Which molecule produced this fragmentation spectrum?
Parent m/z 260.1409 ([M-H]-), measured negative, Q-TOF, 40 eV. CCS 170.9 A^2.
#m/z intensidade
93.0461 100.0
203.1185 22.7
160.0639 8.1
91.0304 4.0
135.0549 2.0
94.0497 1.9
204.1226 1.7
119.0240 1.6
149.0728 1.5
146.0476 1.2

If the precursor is [M-H]-, then M = 260.1409 + 1.0073 = 261.1482 Da.
Within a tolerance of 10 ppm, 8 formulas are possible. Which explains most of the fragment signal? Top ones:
C14H19N3O2 +1.7 ppm, 98%
C12H24NO3P -4.6 ppm, 96%
C9H20ClN7 +5.0 ppm, 91%
C13H24ClNO2 -5.3 ppm, 89%
C7H16FN9O +7.6 ppm, 96%
Rather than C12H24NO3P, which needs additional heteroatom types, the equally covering C14H19N3O2 is selected (+1.7 ppm, RDBE 7).
Major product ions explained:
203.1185 C12H15N2O-, loss of C2H3NO
160.0639 C9H8N2O-, loss of C5H10NO
93.0461 C5H5N2-, loss of C9H13NO2
91.0304 C5H3N2-, loss of C9H15NO2
Pieces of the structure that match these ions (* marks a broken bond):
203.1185 *c1cccc(NC(=O)C2CC2CCC)n1
160.0639 *c1cccc(NC(=O)C2CC2*)n1
93.0461 *Nc1cccc(*)n1
91.0304 *Nc1cccc(*)n1
The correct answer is N-methyl-6-[(1R,2R)-2-propylcyclopropaneamido]pyridine-2-carboxamide, C14H19N3O2, SMILES C1(CCC)CC1C(=O)Nc1cccc(C(=O)NC)n1.
